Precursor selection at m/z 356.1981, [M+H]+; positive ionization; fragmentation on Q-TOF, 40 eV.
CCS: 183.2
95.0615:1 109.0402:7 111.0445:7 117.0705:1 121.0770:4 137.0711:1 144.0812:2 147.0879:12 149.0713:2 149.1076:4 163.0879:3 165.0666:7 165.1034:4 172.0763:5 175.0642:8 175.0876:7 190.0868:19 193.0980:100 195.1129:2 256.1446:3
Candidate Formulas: C14H31Cl2N5O (+0.7 ppm), C20H25N3O3 (+3.5 ppm), C17H29N3O3S (-6.0 ppm); 42 CHNOPSFCl formulas within 10 ppm
Formula: C20H25N3O3
Fragments: 193.0980 C10H13N2O2+; 190.0868 C11H12NO2+; 175.0876 C10H11N2O+; 175.0642 C10H9NO2+; 172.0763 C11H10NO+; 165.0666 C8H9N2O2+; 111.0445 C6H7O2+; 109.0402 C5H5N2O+
Smiles: COc1cccc2c1CCN(C(=O)C1CCCOC1c1nccn1C)C2
